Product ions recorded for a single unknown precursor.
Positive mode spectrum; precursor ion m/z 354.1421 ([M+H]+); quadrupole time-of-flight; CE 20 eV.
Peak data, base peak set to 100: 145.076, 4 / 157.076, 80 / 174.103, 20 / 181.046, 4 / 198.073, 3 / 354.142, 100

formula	C20H17F2N3O
groups	amide, benzene ring, imidazole, aryl fluoride
smiles	O=C(NCc1ncc(-c2ccccc2)[nH]1)C1CC1c1ccc(F)c(F)c1
